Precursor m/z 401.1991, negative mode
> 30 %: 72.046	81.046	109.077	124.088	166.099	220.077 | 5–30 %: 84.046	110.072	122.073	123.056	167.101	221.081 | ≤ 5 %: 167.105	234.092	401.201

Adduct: [M-H]-
Formula: C24H26N4O2
Fragments: 220.077 C15H10NO-; 166.099 C8H12N3O-; 124.088 C6H10N3-; 123.056 C6H7N2O-; 110.072 C5H8N3-; 109.077 C6H9N2-; 81.046 C4H5N2-; 72.046 C3H6NO-
Smiles: O(C)c1ccc(-c2[nH]c3ccccc3c2CCC(=O)N(C)Cc2cnn(C)c2)cc1
Instrument: Bruker timsTOF Pro 2
Collision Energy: 40 eV
Ccs: 195.2
